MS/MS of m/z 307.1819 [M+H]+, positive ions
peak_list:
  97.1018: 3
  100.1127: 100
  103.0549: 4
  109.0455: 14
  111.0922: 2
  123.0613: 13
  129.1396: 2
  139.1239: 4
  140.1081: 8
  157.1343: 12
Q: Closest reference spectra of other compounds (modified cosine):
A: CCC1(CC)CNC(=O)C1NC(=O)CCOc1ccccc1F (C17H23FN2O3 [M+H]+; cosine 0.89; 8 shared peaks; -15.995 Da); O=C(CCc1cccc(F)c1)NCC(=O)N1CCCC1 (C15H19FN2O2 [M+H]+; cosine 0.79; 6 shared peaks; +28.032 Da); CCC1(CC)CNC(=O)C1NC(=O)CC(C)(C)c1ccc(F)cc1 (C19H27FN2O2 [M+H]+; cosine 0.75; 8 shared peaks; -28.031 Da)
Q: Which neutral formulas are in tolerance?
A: C17H23FN2O2 (+0.9 ppm), C10H23FN8S (-1.4 ppm), C19H27ClO (-1.4 ppm), C7H21F3N8O2 (+2.2 ppm), C9H22N8O4 (-5.8 ppm); 17 CHNOPSFCl formulas within 10 ppm
Q: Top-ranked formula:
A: C17H23FN2O2
Q: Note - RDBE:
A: 7
Q: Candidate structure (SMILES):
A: CCC1(CC)CNC(=O)C1NC(=O)CCc1ccc(F)cc1
Q: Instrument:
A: Bruker timsTOF Pro 2
Q: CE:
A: 40 eV
Q: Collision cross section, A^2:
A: 165.6
